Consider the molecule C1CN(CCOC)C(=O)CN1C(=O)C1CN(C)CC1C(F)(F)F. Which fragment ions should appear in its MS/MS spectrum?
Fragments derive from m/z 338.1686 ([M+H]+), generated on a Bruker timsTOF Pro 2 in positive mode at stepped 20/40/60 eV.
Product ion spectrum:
> 30 %: 152.069 [C6H9F3N+] / 338.170 [C14H23F3N3O3+]. 5–30 %: 137.022 [C5H4F3O+] / 180.064 [C7H9F3NO+]. ≤ 5 %: 109.027 [C4H4F3+] / 112.056 / 127.088 [C6H11N2O+] / 306.143 [C13H19F3N3O2+].
CCS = 171.1
